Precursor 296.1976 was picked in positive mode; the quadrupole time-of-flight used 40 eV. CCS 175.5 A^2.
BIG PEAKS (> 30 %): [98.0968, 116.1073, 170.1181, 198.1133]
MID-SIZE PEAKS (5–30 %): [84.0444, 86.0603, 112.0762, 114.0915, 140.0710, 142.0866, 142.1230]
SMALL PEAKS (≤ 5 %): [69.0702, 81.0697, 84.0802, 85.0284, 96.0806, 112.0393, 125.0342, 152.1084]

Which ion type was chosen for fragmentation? [M+H]+. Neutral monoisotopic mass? 295.1896. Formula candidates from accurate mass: C15H25N3O3 (+2.5 ppm), C13H22FN7 (-5.9 ppm), C8H22FN9O2 (+7.7 ppm), C10H23F2N7O (-9.8 ppm); 14 CHNOPSFCl formulas within 10 ppm. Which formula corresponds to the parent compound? C15H25N3O3. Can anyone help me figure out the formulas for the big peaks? 170.1181 C9H16NO2+; 142.0866 C7H12NO2+; 116.1073 C6H14NO+; 98.0968 C6H12N+; 84.0444 C4H6NO+. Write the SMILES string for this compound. CC1CN(C(=O)CCc2nc(C(C)(C)C)no2)CC(C)O1.
